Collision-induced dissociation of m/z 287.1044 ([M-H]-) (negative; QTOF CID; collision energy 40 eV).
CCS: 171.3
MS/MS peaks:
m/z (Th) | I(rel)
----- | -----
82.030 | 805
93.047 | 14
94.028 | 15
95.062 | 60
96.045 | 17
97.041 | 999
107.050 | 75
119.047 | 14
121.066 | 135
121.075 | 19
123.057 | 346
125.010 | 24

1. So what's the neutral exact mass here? 288.1110
2. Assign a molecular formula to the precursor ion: C15H15N2O4-
3. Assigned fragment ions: 123.057 C6H7N2O-, 121.066 C8H9O-, 107.050 C7H7O-, 97.041 C4H5N2O-, 95.062 C5H7N2-, 82.030 C4H4NO-
4. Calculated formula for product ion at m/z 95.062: C5H7N2-
5. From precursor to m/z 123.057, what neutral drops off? C9H8O3
6. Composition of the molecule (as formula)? C15H16N2O4
7. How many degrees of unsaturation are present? 9
8. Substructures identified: carboxylic acid; tertiary amine; benzene ring
9. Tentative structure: c1cc2c(cc1C)CN(Cc1nc(C(=O)O)co1)CCO2
10. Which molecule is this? 2-[(7-methyl-2,3,4,5-tetrahydro-1,4-benzoxazepin-4-yl)methyl]-1,3-oxazole-4-carboxylic acid
